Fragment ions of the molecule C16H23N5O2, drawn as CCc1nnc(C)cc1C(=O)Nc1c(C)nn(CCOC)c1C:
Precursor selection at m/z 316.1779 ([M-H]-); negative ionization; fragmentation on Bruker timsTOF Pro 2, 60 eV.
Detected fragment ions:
**dominant, 30-100%** 136.053 [C6H6N3O-]
**intermediate, 5-30%** 170.062; 200.079
